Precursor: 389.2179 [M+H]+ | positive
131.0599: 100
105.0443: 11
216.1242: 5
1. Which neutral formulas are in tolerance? C20H36O3S2 (+0.1 ppm), C13H34ClN6O3P (-3.2 ppm), C13H33FN6O2S2 (+4.1 ppm), C21H24N8 (-4.6 ppm); 35 CHNOPSFCl formulas within 5 ppm
2. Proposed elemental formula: C21H24N8
3. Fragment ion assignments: 216.1242 C11H14N5+, 131.0599 C8H7N2+, 105.0443 C6H5N2+
4. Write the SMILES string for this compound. Cc1cc(C)n(-c2cc(N3CCN(Cc4cn5ccccc5n4)CC3)ncn2)n1
5. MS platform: Orbitrap ID-X
6. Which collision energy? 60% (normalized)
